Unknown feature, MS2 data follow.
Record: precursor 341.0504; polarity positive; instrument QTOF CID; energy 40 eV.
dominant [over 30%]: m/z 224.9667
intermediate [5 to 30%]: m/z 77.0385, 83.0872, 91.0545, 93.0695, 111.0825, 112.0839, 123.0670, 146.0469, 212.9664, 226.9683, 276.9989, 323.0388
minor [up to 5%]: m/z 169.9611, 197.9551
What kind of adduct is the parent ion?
[M+H]+
Which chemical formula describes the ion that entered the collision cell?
C14H18BrN2O3+
Product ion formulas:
224.9667 C8H6BrN2O+; 93.0695 C7H9+; 91.0545 C7H7+
Proposed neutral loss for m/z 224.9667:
C6H12O2
Identify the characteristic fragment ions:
77.0385 = phenyl
MolecularFormula:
C14H17BrN2O3
Calculate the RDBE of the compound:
7
SMILES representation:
OC1(CCNc2nc3cc(Br)ccc3o2)CCCOC1
